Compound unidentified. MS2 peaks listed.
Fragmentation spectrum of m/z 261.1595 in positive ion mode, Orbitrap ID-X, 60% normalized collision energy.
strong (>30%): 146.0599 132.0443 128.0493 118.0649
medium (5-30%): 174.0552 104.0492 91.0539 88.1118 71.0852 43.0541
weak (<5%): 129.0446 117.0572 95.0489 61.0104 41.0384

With [M+H]+ as the ion type, we get M = 261.1595 - 1.0073 = 260.1522.
There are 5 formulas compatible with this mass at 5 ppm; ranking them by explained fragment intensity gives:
C15H20N2O2 -1.0 ppm, 100%
C8H17FN8O +5.0 ppm, 55%
C8H20N8S -3.6 ppm, 14%
Fragment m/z 174.0552 (C10H8NO2+) is derivable from C15H20N2O2 only; C8H17FN8O lacks the atoms for it.
best_formula=C15H20N2O2 ppm_error=-1.0 rdbe=7
Sub-formulas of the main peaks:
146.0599 C9H8NO+, loss of C6H13NO
128.0493 C9H6N+, loss of C6H15NO2
118.0649 C8H8N+, loss of C7H13NO2
88.1118 C5H14N+, loss of C10H7NO2
71.0852 C5H11+, loss of C10H10N2O2
Into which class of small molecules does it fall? Indolyl carboxylic acids and derivatives
The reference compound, CC(C)CCNC(C(=O)O)c1c[nH]c2ccccc12, has the formula C15H20N2O2.
